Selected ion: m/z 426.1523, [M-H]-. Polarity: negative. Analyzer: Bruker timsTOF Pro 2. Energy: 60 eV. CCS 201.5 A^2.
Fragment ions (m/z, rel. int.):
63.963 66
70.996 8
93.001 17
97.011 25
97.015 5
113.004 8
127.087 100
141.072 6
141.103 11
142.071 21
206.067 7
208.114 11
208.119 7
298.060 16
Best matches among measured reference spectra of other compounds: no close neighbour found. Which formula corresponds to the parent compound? C19H29N3O4S2. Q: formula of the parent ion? C19H28N3O4S2-. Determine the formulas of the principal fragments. 298.060 C13H16NO3S2-, 141.103 C7H13N2O-, 127.087 C6H11N2O-, 93.001 C2H5O2S-, 63.963 O2S-. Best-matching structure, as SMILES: CC(=O)N1CCN(C(=O)C(C)S(=O)(=O)Cc2csc(C3CCCCC3)n2)CC1.
